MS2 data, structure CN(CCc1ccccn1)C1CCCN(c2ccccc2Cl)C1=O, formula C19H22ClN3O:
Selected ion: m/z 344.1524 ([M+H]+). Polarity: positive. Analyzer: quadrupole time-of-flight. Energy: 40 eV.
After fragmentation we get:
-----
82.0655: 14 = C5H8N+
84.0812: 21 = C5H10N+
126.0920: 13 = C7H12NO+
178.0426: 100 = C10H9ClN+
180.0583: 70 = C10H11ClN+
221.0849: 38 = C12H14ClN2+
223.1002: 71 = C12H16ClN2+
251.0953: 68 = C13H16ClN2O+
-----
Collision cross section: 177.2
